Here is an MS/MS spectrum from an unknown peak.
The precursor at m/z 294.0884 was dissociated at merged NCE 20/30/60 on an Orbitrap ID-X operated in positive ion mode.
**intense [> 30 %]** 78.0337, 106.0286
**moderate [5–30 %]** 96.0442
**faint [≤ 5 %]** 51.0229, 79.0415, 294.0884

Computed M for [M+H]+: 294.0884 - 1.0073 = 293.0811
Exam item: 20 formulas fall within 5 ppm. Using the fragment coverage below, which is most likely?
C13H12FN3O4 -0.2 ppm, 100%
C9H11N9OS +1.4 ppm, 100%
C16H11N3O3 +3.7 ppm, 100%
Tied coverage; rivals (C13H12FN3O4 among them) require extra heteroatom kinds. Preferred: C16H11N3O3, +3.7 ppm, RDBE 13.
Assign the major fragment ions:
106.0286 C6H4NO+, loss of C10H8N2O2
78.0337 C5H4N+, loss of C11H8N2O3
Substructure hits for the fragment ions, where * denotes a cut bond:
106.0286 *C(=O)c1cccnc1
78.0337 *c1cccnc1
Hit: STAT5 Inhibitor, C16H11N3O3, O=C(NN=Cc1coc2ccccc2c1=O)c1cccnc1
